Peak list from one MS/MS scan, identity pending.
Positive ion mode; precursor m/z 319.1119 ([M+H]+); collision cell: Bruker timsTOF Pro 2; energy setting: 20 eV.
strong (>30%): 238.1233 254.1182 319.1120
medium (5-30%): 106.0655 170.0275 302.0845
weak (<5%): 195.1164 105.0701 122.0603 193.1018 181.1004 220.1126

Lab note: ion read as [M+H]+, so M = 319.1119 - 1.0073 = 318.1046 Da.
Formula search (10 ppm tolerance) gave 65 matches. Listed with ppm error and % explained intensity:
C8H20ClFN6O2S +1.6 ppm, 79%
C16H18N2O3S +2.5 ppm, 96%
C12H17F2N4O2P -3.4 ppm, 90%
C13H17ClF2N4O -4.0 ppm, 59%
C10H19N6O2PS +5.8 ppm, 20%
Most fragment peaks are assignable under C16H18N2O3S, so it is kept (+2.5 ppm, RDBE 9).
Breaking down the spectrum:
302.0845 C16H16NO3S+, loss of ammonia (H3N)
238.1233 C16H16NO+, loss of H3NO2S
170.0275 C7H8NO2S+, loss of C9H11NO
106.0655 C7H8N+, loss of C9H11NO3S
105.0701 C8H9+, loss of C8H10N2O3S
Annotation: Cc1ccccc1CC(=O)NCc1ccc(S(N)(=O)=O)cc1, C16H18N2O3S
